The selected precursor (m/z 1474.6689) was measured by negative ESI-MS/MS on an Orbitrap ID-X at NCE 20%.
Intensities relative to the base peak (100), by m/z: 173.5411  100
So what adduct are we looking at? [M+HCOO]-. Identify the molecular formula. C70H92ClN17O14. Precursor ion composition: C71H93ClN17O16-. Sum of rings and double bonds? 33.
